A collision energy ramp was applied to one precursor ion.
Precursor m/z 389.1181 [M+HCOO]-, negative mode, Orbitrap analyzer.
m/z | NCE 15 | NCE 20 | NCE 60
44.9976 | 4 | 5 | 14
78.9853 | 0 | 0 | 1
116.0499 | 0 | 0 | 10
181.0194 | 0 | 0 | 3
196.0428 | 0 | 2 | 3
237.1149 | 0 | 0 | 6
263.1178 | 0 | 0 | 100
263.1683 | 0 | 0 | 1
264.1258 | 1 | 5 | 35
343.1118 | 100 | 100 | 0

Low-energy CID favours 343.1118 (C18H19N2O3S-), whereas high-energy CID favours 263.1178 (C17H15N2O-).
{"fragments": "343.1118 C18H19N2O3S-; 263.1178 C17H15N2O-; 116.0499 C8H6N-", "formula": "C18H20N2O3S", "smiles": "CCc1ccc(NC(=O)c2ccc3c(c2)CCN3S(C)(=O)=O)cc1", "name": "N-(4-ethylphenyl)-1-(methylsulfonyl)-5-indolinecarboxamide"}
